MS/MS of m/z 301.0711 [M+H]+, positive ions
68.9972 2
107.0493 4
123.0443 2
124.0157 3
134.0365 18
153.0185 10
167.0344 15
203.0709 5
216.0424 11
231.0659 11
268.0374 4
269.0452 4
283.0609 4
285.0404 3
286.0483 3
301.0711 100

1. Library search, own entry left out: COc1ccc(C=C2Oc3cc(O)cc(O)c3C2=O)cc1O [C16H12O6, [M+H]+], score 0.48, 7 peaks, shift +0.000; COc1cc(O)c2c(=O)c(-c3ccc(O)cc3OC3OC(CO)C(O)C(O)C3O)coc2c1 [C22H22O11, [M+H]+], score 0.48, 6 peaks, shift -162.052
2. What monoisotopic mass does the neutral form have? 300.0634
3. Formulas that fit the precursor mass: C9H12N6O4S (-0.8 ppm), C9H18ClN2O5P (-1.2 ppm), C17H16OS2 (-1.4 ppm), C16H12O6 (+1.5 ppm), C11H13ClN4O4 (+4.3 ppm); 28 CHNOPSFCl formulas within 5 ppm
4. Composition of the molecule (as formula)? C16H12O6
5. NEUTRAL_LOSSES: CH3 (a methyl radical) to 286.0483; H2O (water) to 283.0609; CH4O (methanol) to 269.0452
6. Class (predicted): Phenylpropanoids and polyketides > Isoflavonoids > Isoflav-2-enes
7. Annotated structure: COc1cc(O)cc2occ(-c3ccc(O)cc3O)c(=O)c12
8. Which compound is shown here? Barpisoflavone A
9. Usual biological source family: Fabaceae
10. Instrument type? Orbitrap ID-X
11. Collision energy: NCE 20/45/60 merged
